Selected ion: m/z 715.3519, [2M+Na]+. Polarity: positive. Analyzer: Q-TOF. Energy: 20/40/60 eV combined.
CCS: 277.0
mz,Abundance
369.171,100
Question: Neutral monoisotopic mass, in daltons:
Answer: 346.1805
Question: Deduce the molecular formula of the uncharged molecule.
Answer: C18H23FN4O2
